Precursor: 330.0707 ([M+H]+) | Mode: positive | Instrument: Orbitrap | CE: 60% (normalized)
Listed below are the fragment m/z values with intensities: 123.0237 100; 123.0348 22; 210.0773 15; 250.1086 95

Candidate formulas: C16H12FN3O2S (0.0 ppm), C6H16ClF3N5O3P (+0.9 ppm), C11H15F3NO5P (-1.7 ppm), C18H16ClNOS (-2.1 ppm), C19H11N3OS (+3.5 ppm); 39 CHNOPSFCl formulas within 5 ppm
Which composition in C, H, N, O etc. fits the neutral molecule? C16H12FN3O2S
